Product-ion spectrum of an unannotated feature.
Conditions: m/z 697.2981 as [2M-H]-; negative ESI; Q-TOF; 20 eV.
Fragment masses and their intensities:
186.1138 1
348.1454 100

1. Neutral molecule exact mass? 349.1525
2. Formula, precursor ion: C36H45N2O12-
3. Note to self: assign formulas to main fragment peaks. 348.1454 C18H22NO6-
4. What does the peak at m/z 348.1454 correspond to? C18H22NO6-
5. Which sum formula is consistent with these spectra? C18H23NO6
6. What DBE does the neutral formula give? 8
7. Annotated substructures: carboxylic acid, amide, benzene ring
8. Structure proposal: CCOC1CC(NC(=O)Cc2ccc3c(c2)OCO3)(C(=O)O)C1(C)C
9. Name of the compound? 1-[2-(1,3-dioxaindan-5-yl)acetamido]-3-ethoxy-2,2-dimethylcyclobutane-1-carboxylic acid
